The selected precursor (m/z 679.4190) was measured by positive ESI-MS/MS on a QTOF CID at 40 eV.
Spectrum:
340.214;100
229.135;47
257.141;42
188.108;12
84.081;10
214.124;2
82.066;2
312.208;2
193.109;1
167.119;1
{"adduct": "[2M+H]+", "neutral_mass": "339.2059", "precursor_ion": "C38H51N10O2+", "fragments": "340.214 C19H26N5O+, 257.141 C14H17N4O+, 84.081 C5H10N+", "diagnostic_ions": "84.081 = tetrahydropyridinium (piperidine type)", "formula": "C19H25N5O", "rdbe": "10", "groups": "amide; secondary amine; benzene ring; piperidine", "smiles": "Cc1ccc2c(c1)CCCN2C(=O)c1nnn(C2CCNCC2)c1C"}
